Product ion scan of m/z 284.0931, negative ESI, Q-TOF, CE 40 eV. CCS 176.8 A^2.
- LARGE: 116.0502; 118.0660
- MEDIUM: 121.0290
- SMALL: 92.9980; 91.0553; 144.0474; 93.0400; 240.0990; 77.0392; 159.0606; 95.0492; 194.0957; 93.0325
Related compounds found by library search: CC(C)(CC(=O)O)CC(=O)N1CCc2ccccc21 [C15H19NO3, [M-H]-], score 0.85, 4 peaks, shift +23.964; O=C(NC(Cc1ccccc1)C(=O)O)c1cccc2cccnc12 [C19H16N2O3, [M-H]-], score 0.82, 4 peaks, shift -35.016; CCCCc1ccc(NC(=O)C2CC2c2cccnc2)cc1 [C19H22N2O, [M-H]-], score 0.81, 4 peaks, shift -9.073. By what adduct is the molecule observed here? [M-H]-. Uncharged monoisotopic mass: 285.1001. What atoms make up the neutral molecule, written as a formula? C16H15NO4. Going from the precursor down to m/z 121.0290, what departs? C9H9NO2. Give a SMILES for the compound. CCc1ccc(C(=O)N2CCc3cc(C(=O)O)ccc32)o1. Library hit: 1-(5-ethylfuran-2-carbonyl)-2,3-dihydro-1H-indole-5-carboxylic acid.
